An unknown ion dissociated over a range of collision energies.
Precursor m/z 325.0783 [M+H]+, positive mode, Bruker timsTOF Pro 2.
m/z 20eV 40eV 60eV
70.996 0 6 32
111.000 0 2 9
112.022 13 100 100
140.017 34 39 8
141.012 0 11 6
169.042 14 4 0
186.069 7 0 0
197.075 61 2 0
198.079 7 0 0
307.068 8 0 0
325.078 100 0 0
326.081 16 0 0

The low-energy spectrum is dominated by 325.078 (C15H18ClN2O2S+), the high-energy spectrum by 112.022 (C5H6NS+).
Q: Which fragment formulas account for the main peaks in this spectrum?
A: 197.075 C9H13N2OS+; 169.042 C9H10ClO+; 141.012 C5H5N2OS+; 140.017 C6H6NOS+; 112.022 C5H6NS+
Q: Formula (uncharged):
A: C15H17ClN2O2S
Q: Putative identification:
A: N-[2-(4-chlorophenoxy)propyl]-2-(2-methyl-1,3-thiazol-4-yl)acetamide
Q: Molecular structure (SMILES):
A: Cc1nc(CC(=O)NCC(C)Oc2ccc(Cl)cc2)cs1
